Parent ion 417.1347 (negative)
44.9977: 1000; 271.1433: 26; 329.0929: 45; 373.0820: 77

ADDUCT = [M+HCOO]-
NEUTRAL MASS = 372.1368
CANDIDATE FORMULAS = C17H20N6O2S (-0.9 ppm), C15H29ClO6S (-2.3 ppm), C12H23F2N4O5P (-2.5 ppm), C16H24N2O6S (+2.7 ppm), C12H15F3N10O (-4.7 ppm); 55 CHNOPSFCl formulas within 5 ppm
FORMULA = C17H20N6O2S
PRECURSOR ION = C18H21N6O4S-
SMILES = c1cn(CC2CCN(C(=O)CCc3nc(-c4cccs4)no3)CC2)nn1
INSTRUMENT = Orbitrap ID-X
COLLISION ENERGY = NCE 20%
